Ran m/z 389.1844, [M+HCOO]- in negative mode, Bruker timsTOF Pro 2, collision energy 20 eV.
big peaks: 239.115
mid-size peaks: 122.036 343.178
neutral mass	344.1848
formula	C18H24N4O3
fragments	343.178 C18H23N4O3-; 239.115 C10H15N4O3-; 122.036 C5H4N3O-
smiles	O=C(NCc1nccn1CCc1ccccc1)N1CC(O)CC1CO
name	(2S,4S)-4-hydroxy-2-(hydroxymethyl)-N-{[1-(2-phenylethyl)-1H-imidazol-2-yl]methyl}pyrrolidine-1-carboxamide
